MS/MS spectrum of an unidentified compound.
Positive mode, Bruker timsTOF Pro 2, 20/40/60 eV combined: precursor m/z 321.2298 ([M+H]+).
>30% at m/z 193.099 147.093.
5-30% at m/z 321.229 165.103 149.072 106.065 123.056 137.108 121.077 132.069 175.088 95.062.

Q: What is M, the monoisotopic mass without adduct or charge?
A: 320.2212
Q: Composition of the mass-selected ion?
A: C17H29N4O2+
Q: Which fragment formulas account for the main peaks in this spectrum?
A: 193.099 C10H13N2O2+, 165.103 C9H13N2O+, 147.093 C9H11N2+
Q: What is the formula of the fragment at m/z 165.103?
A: C9H13N2O+
Q: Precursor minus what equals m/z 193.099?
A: C7H16N2
Q: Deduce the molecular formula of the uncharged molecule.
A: C17H28N4O2
Q: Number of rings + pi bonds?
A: 6
Q: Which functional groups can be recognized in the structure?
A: amide, tertiary amine, piperazine, pyrazole
Q: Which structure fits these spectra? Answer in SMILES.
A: CCN1CCN(C(=O)c2cn(C)nc2C2CCOCC2)C(C)C1
